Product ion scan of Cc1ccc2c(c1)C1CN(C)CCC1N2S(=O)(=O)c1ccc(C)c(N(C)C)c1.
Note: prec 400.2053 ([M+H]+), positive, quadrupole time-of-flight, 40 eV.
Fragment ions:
#mz;Abundance
71.073;2
82.066;8
131.073;11
133.089;41
144.082;39
145.089;24
146.096;7
158.097;68
159.104;40
170.096;3
171.105;16
172.112;25
174.115;13
187.123;42
201.138;13
202.147;100
Ion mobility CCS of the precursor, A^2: 197.3
